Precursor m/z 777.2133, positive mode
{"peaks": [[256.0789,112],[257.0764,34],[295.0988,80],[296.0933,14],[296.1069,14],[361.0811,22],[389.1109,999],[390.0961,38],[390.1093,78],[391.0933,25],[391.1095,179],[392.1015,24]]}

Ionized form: [2M+H]+. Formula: C18H20N4O2S2. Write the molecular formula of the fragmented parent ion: C36H41N8O4S4+. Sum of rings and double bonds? 11. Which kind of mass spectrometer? Bruker timsTOF Pro 2. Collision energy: 60 eV. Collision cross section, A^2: 276.6.
